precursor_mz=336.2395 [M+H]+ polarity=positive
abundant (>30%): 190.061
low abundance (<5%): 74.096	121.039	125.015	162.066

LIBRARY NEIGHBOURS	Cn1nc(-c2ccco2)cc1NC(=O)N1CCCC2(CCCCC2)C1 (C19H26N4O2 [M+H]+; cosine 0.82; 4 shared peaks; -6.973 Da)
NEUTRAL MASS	335.2321
FORMULA	C17H29N5O2
FRAGMENTS	190.061 C9H8N3O2+; 162.066 C8H8N3O+; 74.096 C4H12N+
GROUPS	urea; pyridine
SMILES	CCN(CC)C(=O)Nc1cc(NC(=O)N(CC)CC)c(C)nc1C
INSTRUMENT	Orbitrap ID-X
COLLISION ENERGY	60% (normalized)
